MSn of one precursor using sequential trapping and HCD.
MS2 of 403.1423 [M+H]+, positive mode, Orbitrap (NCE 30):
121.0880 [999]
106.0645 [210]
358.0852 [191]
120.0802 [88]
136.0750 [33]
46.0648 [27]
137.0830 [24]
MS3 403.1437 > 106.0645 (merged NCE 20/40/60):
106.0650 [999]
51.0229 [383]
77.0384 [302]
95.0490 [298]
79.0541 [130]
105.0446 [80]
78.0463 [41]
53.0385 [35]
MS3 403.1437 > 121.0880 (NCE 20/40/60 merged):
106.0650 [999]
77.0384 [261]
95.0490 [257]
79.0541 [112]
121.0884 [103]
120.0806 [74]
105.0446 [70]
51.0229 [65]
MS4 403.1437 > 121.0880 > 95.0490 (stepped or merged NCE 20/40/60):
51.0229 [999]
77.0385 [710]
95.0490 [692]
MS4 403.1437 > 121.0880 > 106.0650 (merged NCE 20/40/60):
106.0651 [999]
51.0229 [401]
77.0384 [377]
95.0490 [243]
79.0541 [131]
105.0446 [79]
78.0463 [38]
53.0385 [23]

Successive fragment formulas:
C19H23N4O4S+ -(C12H15N3O4S)-> C7H8N+
C19H23N4O4S+ -(C11H12N3O4S)-> C8H11N+ -(CH3)-> C7H8N+
Top-ranked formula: C19H22N4O4S. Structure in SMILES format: CCN(c1ccccc1)S(=O)(=O)c1cc(-c2[nH]ncc2C(=O)N(C)C)oc1C. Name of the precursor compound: 5-{4-[ETHYL(PHENYL)SULFAMOYL]-5-METHYLFURAN-2-YL}-N,N-DIMETHYL-1H-PYRAZOLE-4-CARBOXAMIDE.
